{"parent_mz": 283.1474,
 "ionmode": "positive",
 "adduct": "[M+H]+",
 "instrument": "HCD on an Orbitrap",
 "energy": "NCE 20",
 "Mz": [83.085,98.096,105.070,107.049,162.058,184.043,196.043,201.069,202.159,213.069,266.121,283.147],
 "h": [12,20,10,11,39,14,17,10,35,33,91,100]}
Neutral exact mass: 282.1402
Proposed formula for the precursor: C14H23N2O2S+
Note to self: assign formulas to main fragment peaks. 266.121 C14H20NO2S+; 213.069 C9H13N2O2S+; 162.058 C6H12NO2S+
What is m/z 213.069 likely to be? C9H13N2O2S+
Observed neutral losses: H3N (ammonia) to 266.121
Chemical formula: C14H22N2O2S
How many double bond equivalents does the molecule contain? 5
What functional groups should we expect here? primary amine; sulfonamide; benzene ring; piperidine
Connectivity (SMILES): CC1CCCCN1S(=O)(=O)c1ccc(CCN)cc1
